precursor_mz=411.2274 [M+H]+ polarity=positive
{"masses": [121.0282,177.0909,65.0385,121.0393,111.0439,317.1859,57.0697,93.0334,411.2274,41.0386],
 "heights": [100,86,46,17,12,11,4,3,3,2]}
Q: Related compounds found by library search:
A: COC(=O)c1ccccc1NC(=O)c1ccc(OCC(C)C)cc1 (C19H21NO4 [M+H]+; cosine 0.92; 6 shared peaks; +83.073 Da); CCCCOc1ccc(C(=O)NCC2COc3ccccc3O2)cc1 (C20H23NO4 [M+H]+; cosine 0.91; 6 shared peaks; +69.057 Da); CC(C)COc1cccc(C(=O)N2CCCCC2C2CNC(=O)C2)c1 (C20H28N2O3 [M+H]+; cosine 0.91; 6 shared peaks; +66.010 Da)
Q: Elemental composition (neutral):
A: C24H30N2O4
Q: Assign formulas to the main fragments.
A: 317.1859 C18H25N2O3+, 177.0909 C11H13O2+, 121.0282 C7H5O2+, 111.0439 C6H7O2+, 65.0385 C5H5+
Q: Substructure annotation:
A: amide; carbamate; benzene ring; piperidine
Q: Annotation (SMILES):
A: CCCCOc1ccc(C(=O)NCC2CCN(C(=O)Oc3ccccc3)CC2)cc1
Q: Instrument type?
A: Orbitrap ID-X, MSn scans merged into one pseudo-MS2
Q: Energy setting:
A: merged NCE 15/20/40/60
